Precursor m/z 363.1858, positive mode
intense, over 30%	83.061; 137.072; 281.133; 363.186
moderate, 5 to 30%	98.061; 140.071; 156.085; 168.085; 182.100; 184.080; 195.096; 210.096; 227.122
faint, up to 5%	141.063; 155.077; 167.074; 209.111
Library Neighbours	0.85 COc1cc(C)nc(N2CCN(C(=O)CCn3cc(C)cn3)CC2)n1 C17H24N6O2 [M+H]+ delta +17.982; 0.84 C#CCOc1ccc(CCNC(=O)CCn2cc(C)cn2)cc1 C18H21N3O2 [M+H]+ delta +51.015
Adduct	[M+H]+
Formula	C18H26N4O2S
Smiles	Cc1cnn(CCC(=O)N2CCOC(c3nc(C(C)(C)C)cs3)C2)c1
Instrument	Bruker timsTOF Pro 2
Collision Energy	stepped 20/40/60 eV
Ccs	183.7
